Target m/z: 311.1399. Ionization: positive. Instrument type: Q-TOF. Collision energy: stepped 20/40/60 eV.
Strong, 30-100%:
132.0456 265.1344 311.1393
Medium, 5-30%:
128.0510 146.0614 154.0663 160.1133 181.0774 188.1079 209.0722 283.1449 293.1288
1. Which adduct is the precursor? [M+H]+
2. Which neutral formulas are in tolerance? C18H18N2O3 (+2.8 ppm), C6H18F4N8S (+4.8 ppm), C18H18F4 (-5.9 ppm), C13H18F4N2O2 (+7.0 ppm), C12H23ClN2O5 (+9.9 ppm); 39 CHNOPSFCl formulas within 10 ppm
3. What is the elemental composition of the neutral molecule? C18H18N2O3
4. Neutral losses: CO (carbon monoxide) to 283.1449, CH2O2 (formic acid (or H2O + CO)) to 265.1344
5. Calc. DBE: 11
6. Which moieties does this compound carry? carboxylic acid; amide; benzene ring; pyridine
7. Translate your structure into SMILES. O=C(O)c1cc(C(=O)N2CCCCCc3ccccc32)ccn1
